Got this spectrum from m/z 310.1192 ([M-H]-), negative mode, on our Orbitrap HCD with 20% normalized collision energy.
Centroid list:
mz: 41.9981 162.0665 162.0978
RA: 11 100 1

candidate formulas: C13H21F3NO2P (+0.9 ppm), C17H17N3O3 (-1.7 ppm), C12H17F4N3O2 (+2.5 ppm), C10H17N9OS (-3.9 ppm), C12H20F3N3OS (-4.6 ppm); 19 CHNOPSFCl formulas within 5 ppm
formula: C17H17N3O3
fragments: 162.0665 C8H8N3O-; 41.9981 CNO-
diagnostic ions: 41.9981 = cyanate
groups: carboxylic acid, amide, benzene ring, pyrimidine
smiles: O=C(NCC(C(=O)O)c1ccccc1)c1ccnc(C2CC2)n1
